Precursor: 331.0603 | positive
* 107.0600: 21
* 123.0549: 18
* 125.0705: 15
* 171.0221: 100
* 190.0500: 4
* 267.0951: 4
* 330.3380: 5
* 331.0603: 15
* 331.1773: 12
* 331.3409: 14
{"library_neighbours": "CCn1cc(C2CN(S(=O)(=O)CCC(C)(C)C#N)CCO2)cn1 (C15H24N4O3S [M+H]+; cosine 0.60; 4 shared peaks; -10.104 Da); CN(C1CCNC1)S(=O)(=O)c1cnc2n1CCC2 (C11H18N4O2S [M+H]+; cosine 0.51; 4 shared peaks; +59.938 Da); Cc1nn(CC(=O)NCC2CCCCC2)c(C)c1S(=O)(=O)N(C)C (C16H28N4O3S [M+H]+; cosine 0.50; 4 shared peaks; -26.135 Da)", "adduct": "[M]+", "formula": "C13H12F3N3O2S", "fragments": "171.0221 C6H7N2O2S+, 107.0600 C6H7N2+", "groups": "aniline nitrogen; sulfonamide; benzene ring; trifluoromethyl", "smiles": "Nc1ccc(S(=O)(=O)Nc2cccc(C(F)(F)F)c2)cc1N", "name": "3,4-Diamino-N-(3-trifluoromethylphenyl)-benzenesulfonamide", "instrument": "Orbitrap ID-X", "collision_energy": "NCE 20"}
